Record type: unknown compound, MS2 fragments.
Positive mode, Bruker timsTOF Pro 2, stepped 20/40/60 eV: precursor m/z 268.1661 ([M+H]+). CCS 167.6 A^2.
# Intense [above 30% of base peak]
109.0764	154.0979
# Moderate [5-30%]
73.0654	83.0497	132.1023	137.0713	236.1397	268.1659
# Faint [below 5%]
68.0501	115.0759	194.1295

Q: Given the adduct [M+H]+, what is the neutral mass? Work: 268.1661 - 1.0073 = 267.1588 Da.
Entry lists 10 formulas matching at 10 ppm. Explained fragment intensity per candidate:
C13H21N3O3 +2.0 ppm, 95%
C7H22N7O2P +5.9 ppm, 21%
C11H18FN7 -7.3 ppm, 49%
Anyone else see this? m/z 236.1397 fits C12H18N3O2+ from C13H21N3O3 but nothing from C11H18FN7.
Fragment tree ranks C13H21N3O3 first (+2.0 ppm, RDBE 5).
Product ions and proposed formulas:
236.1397 C12H18N3O2+, loss of methanol (CH4O)
154.0979 C7H12N3O+, loss of C6H10O2
137.0713 C7H9N2O+, loss of C6H13NO2
132.1023 C6H14NO2+, loss of C7H8N2O
109.0764 C6H9N2+, loss of C7H13NO3
83.0497 C5H7O+, loss of C8H15N3O2
73.0654 C4H9O+, loss of C9H13N3O2
Substructure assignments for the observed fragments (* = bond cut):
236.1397 *C(=O)CC(C)(C)NC(=O)Cc1c(C)n[nH]c1C
154.0979 *NC(=O)Cc1c(C)n[nH]c1C
137.0713 *C(=O)Cc1c(C)n[nH]c1C
132.1023 *NC(C)(C)CC(=O)OC
We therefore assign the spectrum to COC(=O)CC(C)(C)NC(=O)Cc1c(C)n[nH]c1C, a compound of formula C13H21N3O3.
